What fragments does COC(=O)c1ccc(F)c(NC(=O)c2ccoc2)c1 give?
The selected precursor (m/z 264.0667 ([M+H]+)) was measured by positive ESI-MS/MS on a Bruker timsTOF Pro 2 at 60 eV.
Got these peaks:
strong (>30%): 95.0139
medium (5-30%): 101.0394
weak (<5%): 83.0295 90.0346 110.0410 [C6H5FN+] 128.0503 [C6H7FNO+] 147.0491 148.0561 167.0374 [C8H6FNO2+] 187.0442 [C11H6FNO+]
